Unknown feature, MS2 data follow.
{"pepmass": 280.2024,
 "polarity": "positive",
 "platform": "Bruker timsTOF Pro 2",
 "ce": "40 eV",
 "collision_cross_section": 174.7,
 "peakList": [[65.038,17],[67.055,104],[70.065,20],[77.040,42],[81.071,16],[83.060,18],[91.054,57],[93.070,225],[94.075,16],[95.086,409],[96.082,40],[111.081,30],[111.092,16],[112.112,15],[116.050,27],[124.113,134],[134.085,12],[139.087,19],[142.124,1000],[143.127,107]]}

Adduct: [M+H]+
Neutral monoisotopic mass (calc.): 279.1947
Formula: C15H25N3O2
Compute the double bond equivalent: 5
Give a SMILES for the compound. OCC1CCCCC1NCc1nc(C2CCCC2)no1
